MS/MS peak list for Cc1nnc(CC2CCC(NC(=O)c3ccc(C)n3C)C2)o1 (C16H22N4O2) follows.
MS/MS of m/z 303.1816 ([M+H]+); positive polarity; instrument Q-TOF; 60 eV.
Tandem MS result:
# m/z	rel. int.
122.0605	999
99.0558	24
96.0812	68
94.0655	185
93.0578	28
81.0578	32
77.0388	31
